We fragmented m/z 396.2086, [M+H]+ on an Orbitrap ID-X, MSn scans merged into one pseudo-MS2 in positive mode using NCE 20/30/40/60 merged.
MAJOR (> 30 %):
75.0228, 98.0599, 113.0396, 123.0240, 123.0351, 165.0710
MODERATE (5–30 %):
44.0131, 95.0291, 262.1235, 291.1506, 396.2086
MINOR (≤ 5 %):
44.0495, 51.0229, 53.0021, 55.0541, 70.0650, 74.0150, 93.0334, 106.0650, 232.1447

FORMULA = C23H26FN3O2
FRAGMENTS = 165.0710 C10H10FO+, 123.0240 C7H4FO+, 75.0228 C6H3+
RDBE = 12
CLASS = Carbonyl compounds
NAME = spiperone
SMILES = c1cccc(N2CNC(=O)C23CCN(CCCC(=O)c2ccc(F)cc2)CC3)c1
